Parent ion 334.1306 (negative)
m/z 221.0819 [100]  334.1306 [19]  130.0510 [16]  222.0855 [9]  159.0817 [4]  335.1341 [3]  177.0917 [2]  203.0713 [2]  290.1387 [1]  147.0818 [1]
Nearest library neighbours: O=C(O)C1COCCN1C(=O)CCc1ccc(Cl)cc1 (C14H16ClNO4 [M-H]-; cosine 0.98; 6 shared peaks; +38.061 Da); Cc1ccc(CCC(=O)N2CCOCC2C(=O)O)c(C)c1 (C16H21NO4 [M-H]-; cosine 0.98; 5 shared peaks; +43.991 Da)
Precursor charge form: [M-H]-
Which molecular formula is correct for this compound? C17H21NO6
Give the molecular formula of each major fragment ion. 221.0819 C12H13O4-, 159.0817 C11H11O-, 130.0510 C5H8NO3-
What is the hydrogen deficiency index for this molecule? 8
Structure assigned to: 4-[3-(3,4-dihydro-2H-1,5-benzodioxepin-7-yl)propanoyl]morpholine-3-carboxylic acid
Which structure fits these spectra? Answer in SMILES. O=C(O)C1COCCN1C(=O)CCc1ccc2c(c1)OCCCO2
MS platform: Bruker timsTOF Pro 2
Which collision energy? stepped 20/40/60 eV
Collision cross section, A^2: 174.6
